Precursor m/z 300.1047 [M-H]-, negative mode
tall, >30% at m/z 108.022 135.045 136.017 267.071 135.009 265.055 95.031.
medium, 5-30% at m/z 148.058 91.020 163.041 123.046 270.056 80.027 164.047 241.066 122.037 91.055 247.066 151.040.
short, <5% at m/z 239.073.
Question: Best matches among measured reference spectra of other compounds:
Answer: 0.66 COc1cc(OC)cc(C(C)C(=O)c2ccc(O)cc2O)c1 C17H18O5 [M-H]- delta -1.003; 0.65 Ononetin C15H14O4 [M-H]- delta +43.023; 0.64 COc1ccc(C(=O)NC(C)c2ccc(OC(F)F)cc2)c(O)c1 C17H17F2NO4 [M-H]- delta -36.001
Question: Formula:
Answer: C17H16FNO3
Question: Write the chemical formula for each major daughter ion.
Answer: 267.071 C16H10FNO2-; 163.041 C9H7O3-; 148.058 C9H7FN-; 136.017 C7H4O3-; 135.045 C8H7O2-; 135.009 C7H3O3-; 108.022 C6H4O2-; 95.031 C6H4F-
Question: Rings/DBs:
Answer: 10
Question: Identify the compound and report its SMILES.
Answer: C1(NC(=O)c2ccc(OC)cc2O)(c2cccc(F)c2)CC1
Question: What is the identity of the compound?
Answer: N-[1-(3-fluorophenyl)cyclopropyl]-2-hydroxy-4-methoxybenzamide
Question: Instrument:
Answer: Bruker timsTOF Pro 2
Question: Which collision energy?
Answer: 40 eV
Question: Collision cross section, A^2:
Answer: 174.8
